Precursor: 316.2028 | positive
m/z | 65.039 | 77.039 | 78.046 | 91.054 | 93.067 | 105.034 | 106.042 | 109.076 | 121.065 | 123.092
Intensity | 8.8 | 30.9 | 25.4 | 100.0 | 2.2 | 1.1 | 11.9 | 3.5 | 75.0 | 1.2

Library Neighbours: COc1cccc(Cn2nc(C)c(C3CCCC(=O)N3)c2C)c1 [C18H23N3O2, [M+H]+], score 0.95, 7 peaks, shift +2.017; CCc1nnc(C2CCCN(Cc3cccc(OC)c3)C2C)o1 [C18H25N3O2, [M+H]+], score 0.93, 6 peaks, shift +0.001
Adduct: [M+H]+
Candidate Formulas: C18H25N3O2 (+2.7 ppm), C8H26FN9OS (-3.1 ppm), C15H29ClF3N (+4.6 ppm), C11H22FN9O (+7.6 ppm); 18 CHNOPSFCl formulas within 10 ppm
Formula: C18H25N3O2
Precursor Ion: C18H26N3O2+
Fragments: 121.065 C8H9O+; 109.076 C6H9N2+; 91.054 C7H7+; 78.046 C6H6+; 77.039 C6H5+; 65.039 C5H5+
Diagnostic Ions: 91.054 = benzyl/tropylium, 77.039 = phenyl
Smiles: c1(C)nn(Cc2cccc(OC)c2)c(C)c1C1COCCN1C
Instrument: Bruker timsTOF Pro 2
Collision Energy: 60 eV
Ccs: 180.1
